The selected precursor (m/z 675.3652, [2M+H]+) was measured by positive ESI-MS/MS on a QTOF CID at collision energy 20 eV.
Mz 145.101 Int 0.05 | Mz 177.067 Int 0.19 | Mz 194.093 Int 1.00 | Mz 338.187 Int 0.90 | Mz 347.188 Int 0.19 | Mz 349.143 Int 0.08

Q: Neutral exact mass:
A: 337.1790
Q: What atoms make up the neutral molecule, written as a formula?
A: C20H23N3O2
Q: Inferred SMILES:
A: NC(=O)c1cccc(CNC(=O)NC(c2ccccc2)C2CCC2)c1
Q: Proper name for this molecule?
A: 3-[({[cyclobutyl(phenyl)methyl]carbamoyl}amino)methyl]benzamide
